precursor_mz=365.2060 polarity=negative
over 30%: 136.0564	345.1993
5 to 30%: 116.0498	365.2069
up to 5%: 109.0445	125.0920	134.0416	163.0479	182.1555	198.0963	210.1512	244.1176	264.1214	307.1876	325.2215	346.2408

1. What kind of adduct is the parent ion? [M-H]-
2. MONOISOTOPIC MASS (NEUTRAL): 366.2119
3. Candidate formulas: C20H28F2N2O2 (+3.8 ppm), C23H27FN2O (+6.9 ppm), C13H25F3N8O (+8.0 ppm), C12H27F5N6O (-9.2 ppm); 37 CHNOPSFCl formulas within 10 ppm
4. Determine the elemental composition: C20H28F2N2O2
5. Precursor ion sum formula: C20H27F2N2O2-
6. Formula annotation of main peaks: 345.1993 C20H26FN2O2-; 210.1512 C12H20NO2-; 182.1555 C11H20NO-; 136.0564 C8H7FN-; 134.0416 C8H5FN-; 116.0498 C8H6N-
7. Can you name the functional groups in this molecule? amide, benzene ring
8. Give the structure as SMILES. C1CC(NC(=O)C(C)(C)C)CCC1C(=O)NCc1ccc(C(F)F)cc1
9. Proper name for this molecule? N-{[4-(difluoromethyl)phenyl]methyl}-4-(2,2-dimethylpropanamido)cyclohexane-1-carboxamide
10. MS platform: Bruker timsTOF Pro 2
11. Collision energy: 40 eV
12. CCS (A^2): 194.0
